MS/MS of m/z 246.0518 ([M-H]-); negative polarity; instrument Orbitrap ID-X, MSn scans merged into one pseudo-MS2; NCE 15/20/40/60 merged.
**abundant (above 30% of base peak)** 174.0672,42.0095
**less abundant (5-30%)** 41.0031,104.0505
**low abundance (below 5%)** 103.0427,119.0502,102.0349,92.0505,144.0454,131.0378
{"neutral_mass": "247.0593", "candidate_formulas": "C11H9N3O4 (-0.9 ppm), C11H15ClFNS (-2.8 ppm), C6H12F3N3O2S (-4.7 ppm); 10 CHNOPSFCl formulas within 5 ppm", "formula": "C11H9N3O4", "groups": "carboxylic acid; ketone; benzene ring", "smiles": "[N-]=[N+]=NCc1cccc(C(O)=CC(=O)C(=O)O)c1", "name": "HIV-1 Integrase Inhibitor"}
